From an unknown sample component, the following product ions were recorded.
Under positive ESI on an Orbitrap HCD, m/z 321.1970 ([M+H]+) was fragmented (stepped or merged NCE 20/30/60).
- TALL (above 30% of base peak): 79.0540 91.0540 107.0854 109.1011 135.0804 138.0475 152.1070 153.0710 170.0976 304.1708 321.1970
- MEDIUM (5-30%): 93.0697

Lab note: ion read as [M+H]+, so M = 321.1970 - 1.0073 = 320.1897 Da.
Within 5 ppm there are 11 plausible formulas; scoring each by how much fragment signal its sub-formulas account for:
C8H23F3N8O2 +0.4 ppm, 57%
C18H25FN2O2 -0.9 ppm, 100%
C21H24N2O +2.7 ppm, 51%
C11H22F2N8O +3.9 ppm, 90%
C15H26F2N2O3 -4.5 ppm, 53%
C18H25FN2O2 was retained as the molecular formula: -0.9 ppm, RDBE 7, best fragment agreement.
My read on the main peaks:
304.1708 C18H23FNO2+, loss of ammonia (H3N)
170.0976 C9H13FNO+, loss of C9H13NO
153.0710 C9H10FO+, loss of C9H16N2O
135.0804 C9H11O+, loss of C9H15FN2O
79.0540 C6H7+, loss of C12H19FN2O2
Substructures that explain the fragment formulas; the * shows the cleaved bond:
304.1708 *C1CCC2(CC1)CC2C(=O)NCCc1cc(F)ccc1OC
170.0976 *NCCc1cc(F)ccc1OC
153.0710 *CCc1cc(F)ccc1OC
Note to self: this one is COc1ccc(F)cc1CCNC(=O)C1CC12CCC(N)CC2, C18H25FN2O2.
